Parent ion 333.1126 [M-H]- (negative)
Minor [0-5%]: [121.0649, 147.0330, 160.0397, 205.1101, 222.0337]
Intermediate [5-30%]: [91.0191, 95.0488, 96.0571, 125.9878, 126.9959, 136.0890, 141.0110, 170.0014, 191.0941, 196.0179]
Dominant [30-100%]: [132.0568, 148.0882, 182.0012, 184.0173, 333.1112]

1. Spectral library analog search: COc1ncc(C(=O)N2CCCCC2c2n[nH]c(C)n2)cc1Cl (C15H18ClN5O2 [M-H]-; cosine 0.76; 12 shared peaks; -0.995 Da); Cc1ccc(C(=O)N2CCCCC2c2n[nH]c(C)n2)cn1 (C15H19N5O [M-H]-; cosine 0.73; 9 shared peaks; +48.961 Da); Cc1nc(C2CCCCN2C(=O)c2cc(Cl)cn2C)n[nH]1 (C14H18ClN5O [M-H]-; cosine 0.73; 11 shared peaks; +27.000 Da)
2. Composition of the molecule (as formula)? C16H19ClN4O2
3. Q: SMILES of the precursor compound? COc1cc(C(=O)N2CCCCC2c2n[nH]c(C)n2)ccc1Cl
4. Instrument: Bruker timsTOF Pro 2
5. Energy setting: 40 eV
6. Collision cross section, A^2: 178.4
